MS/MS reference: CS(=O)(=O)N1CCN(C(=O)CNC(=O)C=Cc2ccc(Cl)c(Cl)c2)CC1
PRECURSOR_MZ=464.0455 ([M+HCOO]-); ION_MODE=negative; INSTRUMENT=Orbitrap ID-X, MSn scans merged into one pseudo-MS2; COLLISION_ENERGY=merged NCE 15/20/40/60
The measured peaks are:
41.998 3.4 CNO- | 44.998 4.9 | 78.986 3.1 CH3O2S- | 93.996 22.4 CH4NO2S- | 97.040 3.5 C4H5N2O- | 140.083 2.4 C6H10N3O- |
163.054 18.3 C5H11N2O2S- | 176.022 4.1 | 177.030 11.9 | 253.977 18.0 | 297.019 2.2 | 340.060 2.2 |
346.063 3.9 | 374.996 2.1 | 418.039 100.0 C16H18Cl2N3O4S-
